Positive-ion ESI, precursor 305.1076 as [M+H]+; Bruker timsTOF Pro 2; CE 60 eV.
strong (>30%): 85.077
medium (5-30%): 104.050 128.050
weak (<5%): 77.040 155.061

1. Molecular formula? C14H16N4O2S
2. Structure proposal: O=S(=O)(c1cnc(-c2ccccc2)nc1)N1CCNCC1
